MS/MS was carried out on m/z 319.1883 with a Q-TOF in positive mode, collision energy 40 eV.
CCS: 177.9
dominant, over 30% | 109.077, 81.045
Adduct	[M+H]+
Neutral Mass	318.1804
Formula	C15H22N6O2
Groups	amide; tertiary amine; pyrrolidine; pyrazole
Smiles	CCn1cc(CN2CCC(NC(C)=O)(c3nc(C)no3)C2)cn1
Name	N-{1-[(1-ethyl-1H-pyrazol-4-yl)methyl]-3-(3-methyl-1,2,4-oxadiazol-5-yl)pyrrolidin-3-yl}acetamide
